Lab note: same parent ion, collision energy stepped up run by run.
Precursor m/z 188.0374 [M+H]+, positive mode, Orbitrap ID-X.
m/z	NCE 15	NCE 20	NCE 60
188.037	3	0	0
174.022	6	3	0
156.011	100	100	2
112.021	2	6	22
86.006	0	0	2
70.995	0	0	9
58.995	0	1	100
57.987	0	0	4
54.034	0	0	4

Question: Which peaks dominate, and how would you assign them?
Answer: 156.011 C6H6NO2S+, 112.021 C5H6NS+
Question: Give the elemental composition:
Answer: C7H9NO3S
Question: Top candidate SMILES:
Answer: COC(C)c1ncc(C(=O)O)s1
